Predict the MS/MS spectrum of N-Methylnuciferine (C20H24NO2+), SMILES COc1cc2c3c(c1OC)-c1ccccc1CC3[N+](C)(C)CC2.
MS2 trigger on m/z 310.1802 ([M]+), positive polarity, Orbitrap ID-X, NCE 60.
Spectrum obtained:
         m/z    intensité
      58.065          100
     179.085            5
     191.085            5
     203.085            6
     205.101            3
     207.080            8
     218.072            6
     219.080           15
     221.059            5
     221.096            7
     233.096            4
     234.104           26
     235.075           43
     249.091            4
     250.099           22
     265.122            8
